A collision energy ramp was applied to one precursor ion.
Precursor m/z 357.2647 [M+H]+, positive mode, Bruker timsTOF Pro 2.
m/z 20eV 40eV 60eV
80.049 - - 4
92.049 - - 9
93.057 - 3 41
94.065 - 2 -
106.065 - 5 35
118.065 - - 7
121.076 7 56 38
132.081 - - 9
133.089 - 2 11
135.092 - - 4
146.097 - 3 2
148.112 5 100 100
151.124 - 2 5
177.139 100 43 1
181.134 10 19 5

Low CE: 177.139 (C11H17N2+) most intense. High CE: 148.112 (C10H14N+) most intense.
Which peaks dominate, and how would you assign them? 181.134 C10H17N2O+, 177.139 C11H17N2+, 148.112 C10H14N+, 133.089 C9H11N+, 121.076 C7H9N2+, 106.065 C7H8N+, 93.057 C6H7N+
Top-ranked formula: C21H32N4O
Tentative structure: Cc1nn(C)c(C)c1C1OCCC1CNC(CC(C)C)c1ccccn1
